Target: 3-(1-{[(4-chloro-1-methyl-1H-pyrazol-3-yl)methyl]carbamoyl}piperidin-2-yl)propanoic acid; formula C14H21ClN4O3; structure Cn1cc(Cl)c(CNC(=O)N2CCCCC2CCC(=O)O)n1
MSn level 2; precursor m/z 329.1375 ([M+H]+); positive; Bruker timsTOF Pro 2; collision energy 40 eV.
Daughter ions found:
81.071 <3>(C6H9+) 95.086 <9>(C7H11+) 96.082 <4>(C6H10N+) 122.097 <2>(C8H12N+) 123.081 <8>(C8H11O+) 129.022 <28>(C5H6ClN2+) 138.092 <19>(C8H12NO+) 140.107 <100>(C8H14NO+) 158.118 <11>(C8H16NO2+) 166.087 <7>(C9H12NO2+)
Ion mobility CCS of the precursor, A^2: 175.4
